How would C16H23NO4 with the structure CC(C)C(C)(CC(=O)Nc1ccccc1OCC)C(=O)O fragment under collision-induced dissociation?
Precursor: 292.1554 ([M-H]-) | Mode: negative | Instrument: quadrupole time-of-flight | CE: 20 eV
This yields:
mz 107.0372 intens 9;
mz 108.0451 intens 37;
mz 111.0817 intens 9;
mz 112.0173 intens 3;
mz 136.0770 intens 16;
mz 155.0714 intens 74;
mz 220.1345 intens 5;
mz 231.0908 intens 3;
mz 248.1654 intens 3;
mz 274.1444 intens 15;
mz 292.1554 intens 100
CCS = 168.8
